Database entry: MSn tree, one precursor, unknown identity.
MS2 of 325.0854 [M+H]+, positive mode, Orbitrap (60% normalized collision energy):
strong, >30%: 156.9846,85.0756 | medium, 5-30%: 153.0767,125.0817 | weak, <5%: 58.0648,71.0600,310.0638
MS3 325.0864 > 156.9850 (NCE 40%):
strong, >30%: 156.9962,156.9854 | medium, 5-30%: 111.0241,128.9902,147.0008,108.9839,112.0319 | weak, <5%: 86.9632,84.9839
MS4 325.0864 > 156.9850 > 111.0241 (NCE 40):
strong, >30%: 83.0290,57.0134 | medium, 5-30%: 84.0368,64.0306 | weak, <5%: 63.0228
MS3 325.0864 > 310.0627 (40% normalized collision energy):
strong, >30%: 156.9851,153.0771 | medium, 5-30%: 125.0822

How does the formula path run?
C14H15ClFN4O2+ -(C7H12N4O)-> C7H3ClFO+
C14H15ClFN4O2+ -(CH3)-> C13H12ClFN4O2+
1. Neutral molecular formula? C14H14ClFN4O2
2. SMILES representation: COc1ncc(NC(=O)c2ccc(F)cc2Cl)c(N(C)C)n1
